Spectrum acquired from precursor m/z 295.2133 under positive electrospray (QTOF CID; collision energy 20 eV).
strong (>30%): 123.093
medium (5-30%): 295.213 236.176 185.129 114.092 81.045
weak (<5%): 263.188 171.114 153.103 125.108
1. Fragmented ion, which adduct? [M+H]+
2. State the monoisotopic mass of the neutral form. 294.2056
3. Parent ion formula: C15H27N4O2+
4. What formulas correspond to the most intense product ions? 236.176 C13H22N3O+, 185.129 C9H17N2O2+, 171.114 C8H15N2O2+, 123.093 C7H11N2+, 114.092 C6H12NO+, 81.045 C4H5N2+
5. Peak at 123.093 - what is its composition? C7H11N2+
6. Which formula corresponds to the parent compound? C15H26N4O2
7. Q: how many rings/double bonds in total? 5
8. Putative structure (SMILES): CNC(=O)C1(COC)CCCN1Cc1ccnn1C(C)C
